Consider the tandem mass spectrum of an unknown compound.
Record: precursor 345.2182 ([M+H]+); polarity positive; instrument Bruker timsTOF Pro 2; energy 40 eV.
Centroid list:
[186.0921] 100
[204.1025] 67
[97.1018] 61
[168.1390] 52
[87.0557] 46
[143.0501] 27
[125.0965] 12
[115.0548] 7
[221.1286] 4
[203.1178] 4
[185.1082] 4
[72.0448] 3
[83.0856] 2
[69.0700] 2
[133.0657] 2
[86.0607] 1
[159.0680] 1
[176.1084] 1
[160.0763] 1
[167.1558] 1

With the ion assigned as [M+H]+, the free molecule has mass 345.2182 - 1.0073 = 344.2109.
10 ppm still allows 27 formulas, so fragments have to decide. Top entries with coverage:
C13H28N8OS +0.7 ppm, 63%
C11H30FN6O3P +2.4 ppm, 82%
C20H28N2O3 +2.7 ppm, 100%
C10H26F2N8O3 +3.9 ppm, 73%
Best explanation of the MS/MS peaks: C20H28N2O3 (+2.7 ppm, RDBE 8).
Main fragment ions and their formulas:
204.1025 C12H14NO2+, loss of C8H15NO
186.0921 C12H12NO+, loss of C8H17NO2
168.1390 C10H18NO+, loss of C10H11NO2
97.1018 C7H13+, loss of C13H16N2O3
87.0557 C3H7N2O+, loss of C17H22O2
Parts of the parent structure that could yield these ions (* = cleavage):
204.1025 *CCNC(=O)C1(O)Cc2ccccc2C1
186.0921 *CCNC(=O)C1(*)Cc2ccccc2C1
168.1390 *CCNC(=O)CC1CCCCC1
97.1018 *CC1CCCCC1
What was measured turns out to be C1(O)(C(=O)NCCNC(=O)CC2CCCCC2)Cc2ccccc2C1, i.e. C20H28N2O3.
